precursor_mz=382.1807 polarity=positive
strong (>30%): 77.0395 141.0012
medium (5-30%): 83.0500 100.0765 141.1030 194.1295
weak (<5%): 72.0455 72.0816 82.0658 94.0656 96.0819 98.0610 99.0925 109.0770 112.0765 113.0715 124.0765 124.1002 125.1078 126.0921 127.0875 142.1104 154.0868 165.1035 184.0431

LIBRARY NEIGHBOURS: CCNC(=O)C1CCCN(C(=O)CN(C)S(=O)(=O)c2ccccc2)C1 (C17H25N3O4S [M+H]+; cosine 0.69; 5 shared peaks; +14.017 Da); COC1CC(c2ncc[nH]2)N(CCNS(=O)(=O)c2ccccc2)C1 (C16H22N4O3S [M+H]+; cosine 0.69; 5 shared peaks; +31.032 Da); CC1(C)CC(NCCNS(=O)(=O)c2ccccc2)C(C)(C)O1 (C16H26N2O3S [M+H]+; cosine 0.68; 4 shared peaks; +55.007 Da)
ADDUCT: [M+H]+
NEUTRAL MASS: 381.1722
CANDIDATE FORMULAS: C20H29Cl2N3 (-1.1 ppm), C17H32ClNO4S (-1.7 ppm), C18H27N3O4S (+3.1 ppm), C14H20F5N7 (+8.9 ppm); 73 CHNOPSFCl formulas within 10 ppm
FORMULA: C18H27N3O4S
FRAGMENTS: 141.0012 C6H5O2S+; 83.0500 C5H7O+; 77.0395 C6H5+
RDBE: 7
GROUPS: amide, tertiary amine, sulfonamide, benzene ring, piperazine
SMILES: CCN1CCN(C(=O)CN(C)S(=O)(=O)c2ccccc2)CC12CCOC2
INSTRUMENT: Bruker timsTOF Pro 2
COLLISION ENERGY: 60 eV
CCS: 182.2
